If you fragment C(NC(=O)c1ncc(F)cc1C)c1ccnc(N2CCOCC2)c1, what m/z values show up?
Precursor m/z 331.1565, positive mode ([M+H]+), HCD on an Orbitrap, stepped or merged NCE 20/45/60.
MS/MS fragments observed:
331.1564,100; 128.0504,26; 176.0819,14; 177.1023,14; 156.0453,12; 220.1083,9; 193.1210,7; 149.0946,7; 313.1461,5; 287.1305,4; 133.0759,3; 132.0681,3
